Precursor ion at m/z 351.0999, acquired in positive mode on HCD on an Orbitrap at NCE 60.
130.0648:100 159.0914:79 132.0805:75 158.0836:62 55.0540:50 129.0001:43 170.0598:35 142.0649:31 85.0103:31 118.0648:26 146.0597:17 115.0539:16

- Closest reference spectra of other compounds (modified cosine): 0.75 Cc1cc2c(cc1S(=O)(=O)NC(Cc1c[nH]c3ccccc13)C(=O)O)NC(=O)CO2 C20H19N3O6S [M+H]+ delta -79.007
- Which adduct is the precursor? [M+H]+
- What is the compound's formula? C16H18N2O5S
- Which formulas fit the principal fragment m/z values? 159.0914 C10H11N2+; 132.0805 C9H10N+; 130.0648 C9H8N+
- In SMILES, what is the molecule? OC(=O)C(Cc1c[nH]c2ccccc12)NC(=O)C1CCS(=O)(=O)C1
